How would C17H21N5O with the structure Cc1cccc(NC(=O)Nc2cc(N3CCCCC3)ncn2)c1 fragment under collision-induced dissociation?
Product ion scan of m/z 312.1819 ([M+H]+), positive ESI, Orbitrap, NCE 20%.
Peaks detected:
strong (>30%): 312.1818 [C17H22N5O+] 205.1083 [C10H13N4O+]
medium (5-30%): 179.1291 [C9H15N4+]
weak (<5%): 108.0806 [C7H10N+]
